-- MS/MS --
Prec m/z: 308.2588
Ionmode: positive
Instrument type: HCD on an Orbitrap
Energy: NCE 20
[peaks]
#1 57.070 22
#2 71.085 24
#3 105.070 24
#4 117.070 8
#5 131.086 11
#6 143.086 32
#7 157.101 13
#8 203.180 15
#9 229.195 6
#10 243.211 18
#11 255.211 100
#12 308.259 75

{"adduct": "[M+H]+", "formula": "C19H33NO2", "smiles": "C(O)C(N)(CO)CCc1ccc(CCCCCCCC)cc1", "name": "Fingolimod"}
